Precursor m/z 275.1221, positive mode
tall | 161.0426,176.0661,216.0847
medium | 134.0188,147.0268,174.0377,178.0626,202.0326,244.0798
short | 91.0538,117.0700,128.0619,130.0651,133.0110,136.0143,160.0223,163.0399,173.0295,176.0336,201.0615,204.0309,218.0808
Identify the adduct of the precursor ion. [M+H]+. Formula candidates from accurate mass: C9H17F3N2O4 (+2.9 ppm), C15H18N2OS (+3.1 ppm), C20H15F (-3.5 ppm), C7H14F4N6O (-6.2 ppm), C12H22N2OS2 (-9.2 ppm); 26 CHNOPSFCl formulas within 10 ppm. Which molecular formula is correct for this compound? C15H18N2OS. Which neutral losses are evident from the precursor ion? CH5N (methylamine) to 244.0798. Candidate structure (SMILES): c1cc(-c2csc(CC(=O)NC)n2)ccc1C(C)C. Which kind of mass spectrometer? Bruker timsTOF Pro 2. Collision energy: 40 eV. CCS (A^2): 168.3.
